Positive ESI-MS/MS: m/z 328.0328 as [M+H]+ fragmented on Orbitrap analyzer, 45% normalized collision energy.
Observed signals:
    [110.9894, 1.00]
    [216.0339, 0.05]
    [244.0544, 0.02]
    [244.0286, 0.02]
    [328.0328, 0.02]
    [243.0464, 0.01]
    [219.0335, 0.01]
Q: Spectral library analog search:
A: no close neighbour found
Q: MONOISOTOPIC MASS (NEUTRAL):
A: 327.0249
Q: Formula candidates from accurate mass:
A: C9H13NO10S (-1.5 ppm), C8H8F3N5O4S (+1.9 ppm), C14H9N5OS2 (+2.1 ppm), C13H11ClFN3O2S (+3.3 ppm), C19H6FN3S (-3.4 ppm); 44 CHNOPSFCl formulas within 5 ppm
Q: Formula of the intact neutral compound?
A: C14H9N5OS2
Q: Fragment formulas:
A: 216.0339 C9H6N5S+; 110.9894 C5H3OS+
Q: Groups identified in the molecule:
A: amide; benzene ring; thiophene
Q: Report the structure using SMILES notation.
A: O=C(Nc1ccc(-c2nn3cnnc3s2)cc1)c1cccs1
